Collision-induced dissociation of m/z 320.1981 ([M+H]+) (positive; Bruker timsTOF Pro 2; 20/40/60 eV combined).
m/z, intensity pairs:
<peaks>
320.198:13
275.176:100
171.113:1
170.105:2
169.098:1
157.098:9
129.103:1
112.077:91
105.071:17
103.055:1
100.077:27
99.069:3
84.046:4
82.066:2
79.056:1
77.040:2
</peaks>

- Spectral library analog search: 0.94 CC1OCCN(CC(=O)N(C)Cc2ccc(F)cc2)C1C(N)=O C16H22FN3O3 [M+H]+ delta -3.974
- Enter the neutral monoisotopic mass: 319.1896
- Formulas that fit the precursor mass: C15H30NO4P (-1.3 ppm), C17H25N3O3 (+3.9 ppm), C12H23F2N7O (-7.5 ppm), C12H25F4N3O2 (+7.9 ppm), C17H28ClF2N (+9.4 ppm); 18 CHNOPSFCl formulas within 10 ppm
- Molecular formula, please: C17H25N3O3
- Fragment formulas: 275.176 C16H23N2O2+, 112.077 C6H10NO+, 100.077 C5H10NO+
- Structural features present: amide, tertiary amine, benzene ring, morpholine
- Structure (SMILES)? Cc1ccccc1CN(C)C(=O)CN1CCOC(C)C1C(N)=O
